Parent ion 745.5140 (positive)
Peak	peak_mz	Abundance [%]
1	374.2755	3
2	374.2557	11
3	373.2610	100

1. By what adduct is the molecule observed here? [2M+H]+
2. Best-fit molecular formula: C21H32N4O2
3. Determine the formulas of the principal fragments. 373.2610 C21H33N4O2+
4. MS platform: Bruker timsTOF Pro 2
5. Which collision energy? 20 eV
6. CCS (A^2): 274.3
